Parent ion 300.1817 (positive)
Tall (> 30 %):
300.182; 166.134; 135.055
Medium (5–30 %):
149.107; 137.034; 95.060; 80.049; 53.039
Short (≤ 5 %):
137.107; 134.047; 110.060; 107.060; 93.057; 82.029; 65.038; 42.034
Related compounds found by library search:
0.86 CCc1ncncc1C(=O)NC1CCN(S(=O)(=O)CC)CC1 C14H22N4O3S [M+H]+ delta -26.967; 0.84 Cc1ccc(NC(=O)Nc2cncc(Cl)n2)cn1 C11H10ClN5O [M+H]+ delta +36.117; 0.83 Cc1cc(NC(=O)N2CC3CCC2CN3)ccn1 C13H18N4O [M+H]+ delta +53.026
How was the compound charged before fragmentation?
[M+H]+
Composition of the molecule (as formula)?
C16H21N5O
Annotated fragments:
166.134 C9H16N3+, 149.107 C9H13N2+, 135.055 C7H7N2O+, 134.047 C7H6N2O+, 95.060 C5H7N2+, 80.049 C5H6N+, 53.039 C4H5+
What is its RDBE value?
9
Inferred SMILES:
Cc1cc(NC(=O)N2CCC(Cc3cnn(C)c3)C2)ccn1
Instrument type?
Orbitrap ID-X, MSn scans merged into one pseudo-MS2
CE:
merged NCE 15/20/30/40/60
